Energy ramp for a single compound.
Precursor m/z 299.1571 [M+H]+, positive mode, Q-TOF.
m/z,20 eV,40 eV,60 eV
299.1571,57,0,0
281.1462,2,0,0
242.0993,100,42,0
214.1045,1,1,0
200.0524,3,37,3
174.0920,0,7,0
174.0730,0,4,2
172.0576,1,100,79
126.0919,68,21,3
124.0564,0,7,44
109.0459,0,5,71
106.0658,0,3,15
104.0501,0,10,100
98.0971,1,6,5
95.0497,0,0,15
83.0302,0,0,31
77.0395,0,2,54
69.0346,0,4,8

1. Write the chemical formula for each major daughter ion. 242.0993 C12H14F2NO2+, 200.0524 C9H8F2NO2+, 172.0576 C8H8F2NO+, 126.0919 C7H12NO+, 95.0497 C6H7O+
2. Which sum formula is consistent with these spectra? C15H20F2N2O2
3. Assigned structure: FC(F)Oc1cc(NC(=O)C2CCNC2CC)ccc1C
4. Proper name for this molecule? N-[3-(difluoromethoxy)-4-methylphenyl]-2-ethylpyrrolidine-3-carboxamide
